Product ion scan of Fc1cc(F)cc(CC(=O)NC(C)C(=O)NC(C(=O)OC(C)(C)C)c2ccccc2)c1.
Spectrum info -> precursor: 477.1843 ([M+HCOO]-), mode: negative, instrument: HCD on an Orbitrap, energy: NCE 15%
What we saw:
strong (>30%): 431.1768
medium (5-30%): 357.1039
weak (<5%): 170.0422 313.1146
